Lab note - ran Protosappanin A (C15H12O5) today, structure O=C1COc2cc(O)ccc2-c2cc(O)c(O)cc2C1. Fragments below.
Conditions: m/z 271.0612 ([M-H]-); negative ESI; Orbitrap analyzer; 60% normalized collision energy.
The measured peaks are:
109.029 26 C6H5O2-
133.029 26 C8H5O2-
157.065 33 C11H9O-
159.044 100
161.024 35 C9H5O3-
167.049 28 C12H7O-
173.060 52 C11H9O2-
183.044 75 C12H7O2-
185.060 21 C12H9O2-
187.039 26 C11H7O3-
197.060 25 C13H9O2-
199.039 25 C12H7O3-
200.047 26 C12H8O3-
201.055 96 C12H9O3-
211.039 92 C13H7O3-
212.047 31 C13H8O3-
225.055 60 C14H9O3-
227.034 65 C13H7O4-
228.042 55 C13H8O4-
229.050 33 C13H9O4-
